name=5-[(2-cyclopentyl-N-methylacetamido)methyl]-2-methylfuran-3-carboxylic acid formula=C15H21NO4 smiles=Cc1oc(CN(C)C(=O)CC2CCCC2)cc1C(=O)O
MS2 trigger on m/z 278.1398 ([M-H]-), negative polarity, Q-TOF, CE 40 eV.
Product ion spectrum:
abundant, over 30% | 124.0772
less abundant, 5 to 30% | 81.0321 165.0775 180.1043
Collision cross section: 178.2
